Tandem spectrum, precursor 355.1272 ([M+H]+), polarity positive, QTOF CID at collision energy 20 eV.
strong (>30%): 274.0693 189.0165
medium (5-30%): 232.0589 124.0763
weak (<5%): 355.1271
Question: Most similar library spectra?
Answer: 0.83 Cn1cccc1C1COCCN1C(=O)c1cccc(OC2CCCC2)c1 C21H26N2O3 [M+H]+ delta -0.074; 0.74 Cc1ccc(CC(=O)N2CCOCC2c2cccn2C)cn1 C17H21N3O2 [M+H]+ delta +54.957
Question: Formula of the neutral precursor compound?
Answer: C17H17F3N2O3
Question: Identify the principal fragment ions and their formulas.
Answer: 274.0693 C12H11F3NO3+, 232.0589 C10H9F3NO2+, 189.0165 C8H4F3O2+
Question: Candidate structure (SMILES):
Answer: c1ccc(C2COCCN2C(=O)c2cccc(OC(F)(F)F)c2)n1C
